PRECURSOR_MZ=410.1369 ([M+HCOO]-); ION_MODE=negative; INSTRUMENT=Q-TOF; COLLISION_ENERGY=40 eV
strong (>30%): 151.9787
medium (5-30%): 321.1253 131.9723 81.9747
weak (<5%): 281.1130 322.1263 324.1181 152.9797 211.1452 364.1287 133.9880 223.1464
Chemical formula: C15H22F3N3O2S. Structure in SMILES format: CC(C)C1OCCCC1CNC(=O)NCc1nc(C(F)(F)F)cs1.
